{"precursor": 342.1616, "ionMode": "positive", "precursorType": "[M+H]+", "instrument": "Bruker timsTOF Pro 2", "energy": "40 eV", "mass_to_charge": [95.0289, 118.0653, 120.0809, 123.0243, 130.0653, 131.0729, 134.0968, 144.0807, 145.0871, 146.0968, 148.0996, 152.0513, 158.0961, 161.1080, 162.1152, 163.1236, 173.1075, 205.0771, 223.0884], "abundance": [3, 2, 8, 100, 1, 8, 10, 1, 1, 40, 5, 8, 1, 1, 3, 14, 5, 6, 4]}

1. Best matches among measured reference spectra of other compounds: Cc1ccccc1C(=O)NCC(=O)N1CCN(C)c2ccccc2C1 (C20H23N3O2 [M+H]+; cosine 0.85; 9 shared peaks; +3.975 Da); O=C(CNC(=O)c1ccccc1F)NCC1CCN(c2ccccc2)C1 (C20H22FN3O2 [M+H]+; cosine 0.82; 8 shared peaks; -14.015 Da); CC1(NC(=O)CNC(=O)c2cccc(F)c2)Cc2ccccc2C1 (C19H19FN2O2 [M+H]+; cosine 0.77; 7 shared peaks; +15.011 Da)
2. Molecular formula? C19H20FN3O2
3. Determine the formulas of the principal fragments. 205.0771 C11H10FN2O+, 152.0513 C8H7FNO+, 148.0996 C9H12N2+, 146.0968 C10H12N+, 134.0968 C9H12N+, 131.0729 C9H9N+, 123.0243 C7H4FO+, 120.0809 C8H10N+
4. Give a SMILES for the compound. CN1CCN(C(=O)CNC(=O)c2ccccc2F)Cc2ccccc21
